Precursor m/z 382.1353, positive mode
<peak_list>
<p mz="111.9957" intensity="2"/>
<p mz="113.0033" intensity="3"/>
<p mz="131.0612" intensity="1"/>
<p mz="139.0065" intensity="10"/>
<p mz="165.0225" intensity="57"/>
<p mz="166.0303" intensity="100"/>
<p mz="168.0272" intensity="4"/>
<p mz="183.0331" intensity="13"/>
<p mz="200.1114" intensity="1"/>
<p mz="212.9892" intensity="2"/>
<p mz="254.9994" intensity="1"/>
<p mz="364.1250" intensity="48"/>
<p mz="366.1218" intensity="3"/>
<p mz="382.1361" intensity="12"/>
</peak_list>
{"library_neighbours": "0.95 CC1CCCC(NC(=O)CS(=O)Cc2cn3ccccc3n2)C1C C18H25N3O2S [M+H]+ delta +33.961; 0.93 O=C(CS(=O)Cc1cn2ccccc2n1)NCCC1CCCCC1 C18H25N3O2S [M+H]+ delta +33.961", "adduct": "[M+H]+", "neutral_mass": "381.1278", "formula": "C18H24ClN3O2S", "neutral_losses": "H2O (water) to 364.1250", "groups": "amide; pyridine; imidazole; aryl chloride", "smiles": "CC1CCCC(NC(=O)CS(=O)Cc2cn3cc(Cl)ccc3n2)C1C", "instrument": "Bruker timsTOF Pro 2", "collision_energy": "stepped 20/40/60 eV", "ccs": "193.7"}
